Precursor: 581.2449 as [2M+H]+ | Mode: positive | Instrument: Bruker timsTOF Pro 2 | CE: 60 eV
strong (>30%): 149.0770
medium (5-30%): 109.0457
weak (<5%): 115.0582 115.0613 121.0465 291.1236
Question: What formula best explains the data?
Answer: C14H15FN4O2
Question: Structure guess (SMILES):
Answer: O=C(NCc1n[nH]c(=O)[nH]1)C1(c2cccc(F)c2)CCC1
